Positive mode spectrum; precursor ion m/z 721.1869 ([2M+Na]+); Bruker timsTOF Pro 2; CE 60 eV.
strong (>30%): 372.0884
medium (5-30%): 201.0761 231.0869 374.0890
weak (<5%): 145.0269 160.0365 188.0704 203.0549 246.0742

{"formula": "C17H19NO5S", "fragments": "372.0884 C17H19NNaO5S+", "rdbe": "9", "name": "3-[(benzenesulfonyl)methyl]-N-[(oxolan-2-yl)methyl]furan-2-carboxamide", "smiles": "O=C(NCC1CCCO1)c1occc1CS(=O)(=O)c1ccccc1"}
